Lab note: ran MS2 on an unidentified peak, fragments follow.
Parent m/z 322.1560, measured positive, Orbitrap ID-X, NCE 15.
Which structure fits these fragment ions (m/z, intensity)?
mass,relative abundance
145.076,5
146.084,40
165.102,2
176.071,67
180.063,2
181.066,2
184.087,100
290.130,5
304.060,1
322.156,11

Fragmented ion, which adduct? [M+H]+. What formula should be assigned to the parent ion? C19H20N3O2+. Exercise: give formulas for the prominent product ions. 290.130 C18H16N3O+, 184.087 C11H10N3+, 176.071 C10H10NO2+, 146.084 C9H10N2+, 145.076 C9H9N2+. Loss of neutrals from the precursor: CH4O (methanol) to 290.130. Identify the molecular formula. C19H19N3O2. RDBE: 12. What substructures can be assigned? methoxy; nitrile; benzene ring. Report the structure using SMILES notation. O(C)c1ccc(C(C#N)N2CCC(c3ccccc3)=N2)cc1OC.
